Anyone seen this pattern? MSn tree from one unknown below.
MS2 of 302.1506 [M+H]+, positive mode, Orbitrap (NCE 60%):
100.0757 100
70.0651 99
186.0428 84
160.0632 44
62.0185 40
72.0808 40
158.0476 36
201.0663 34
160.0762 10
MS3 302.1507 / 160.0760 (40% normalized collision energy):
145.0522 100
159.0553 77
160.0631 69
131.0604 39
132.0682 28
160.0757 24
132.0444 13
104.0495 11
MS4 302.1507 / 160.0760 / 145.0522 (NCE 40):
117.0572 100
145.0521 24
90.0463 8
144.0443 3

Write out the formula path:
C16H20N3O3+, minus C6H10N2O2 gives C10H10NO+, minus CH3 gives C9H7NO+
1. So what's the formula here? C16H19N3O3
2. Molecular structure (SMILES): COc1ccc(NC(=O)C2CN(C)CCO2)c2cccnc12
